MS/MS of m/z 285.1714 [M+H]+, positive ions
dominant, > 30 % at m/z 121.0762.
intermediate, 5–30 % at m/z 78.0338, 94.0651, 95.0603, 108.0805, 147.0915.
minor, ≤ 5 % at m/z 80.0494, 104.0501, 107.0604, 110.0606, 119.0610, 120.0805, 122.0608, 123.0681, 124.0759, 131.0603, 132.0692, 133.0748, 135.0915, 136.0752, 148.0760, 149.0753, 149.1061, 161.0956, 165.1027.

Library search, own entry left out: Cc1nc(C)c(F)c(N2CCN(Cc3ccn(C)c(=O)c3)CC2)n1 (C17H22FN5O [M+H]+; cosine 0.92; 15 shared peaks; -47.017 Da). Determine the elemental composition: C16H20N4O. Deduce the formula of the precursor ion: C16H21N4O+. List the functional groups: tertiary amine, pyridine, piperazine. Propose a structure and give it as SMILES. Cn1ccc(CN2CCN(c3ccccn3)CC2)cc1=O. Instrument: Bruker timsTOF Pro 2. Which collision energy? 40 eV. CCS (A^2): 168.5.
